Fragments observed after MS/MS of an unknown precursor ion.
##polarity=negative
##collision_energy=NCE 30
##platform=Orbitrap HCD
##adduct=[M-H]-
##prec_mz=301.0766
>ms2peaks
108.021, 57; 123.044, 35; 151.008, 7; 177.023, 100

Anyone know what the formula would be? C14H14N4O2S. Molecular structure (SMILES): COc1ccc(OCCSc2ncnc3nc[nH]c23)cc1.
